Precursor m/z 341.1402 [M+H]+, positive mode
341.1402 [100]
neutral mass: 340.1336
candidate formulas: C10H21FN6O4S (+0.1 ppm), C21H16N4O (+1.5 ppm), C18H17FN4O2 (-1.9 ppm), C15H23F3O3S (+2.7 ppm), C11H17FN10S (-3.9 ppm); 31 CHNOPSFCl formulas within 5 ppm
formula: C18H17FN4O2
rdbe: 12
instrument: Orbitrap ID-X
collision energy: NCE 20%
